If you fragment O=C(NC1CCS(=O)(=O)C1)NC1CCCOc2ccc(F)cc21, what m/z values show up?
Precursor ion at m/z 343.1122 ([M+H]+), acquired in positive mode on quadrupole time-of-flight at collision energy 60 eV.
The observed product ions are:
m/z | I(rel)
---: | ---:
165.0713 | 5
150.0478 | 5
137.0770 | 8
136.0431 | 6
125.0401 | 35
117.0704 | 4
115.0538 | 7
109.0448 | 100
97.0451 | 7
91.0547 | 3
83.0292 | 4
77.0380 | 5
